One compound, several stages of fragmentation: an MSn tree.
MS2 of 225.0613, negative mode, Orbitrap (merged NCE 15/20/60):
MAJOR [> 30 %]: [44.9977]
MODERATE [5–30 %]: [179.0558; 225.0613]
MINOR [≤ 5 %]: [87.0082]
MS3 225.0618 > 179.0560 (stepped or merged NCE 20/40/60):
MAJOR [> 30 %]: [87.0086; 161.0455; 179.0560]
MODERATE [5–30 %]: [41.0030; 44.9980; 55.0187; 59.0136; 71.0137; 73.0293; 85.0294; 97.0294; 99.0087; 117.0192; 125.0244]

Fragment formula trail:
C7H13O8- -(CH2O2)-> C6H11O6-
What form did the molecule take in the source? [M+HCOO]-. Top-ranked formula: C6H12O6. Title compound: inositol. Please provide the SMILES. OC1C(O)C(O)C(O)C(O)C1O. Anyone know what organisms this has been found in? Glycine max, Pisum sativum, among others.
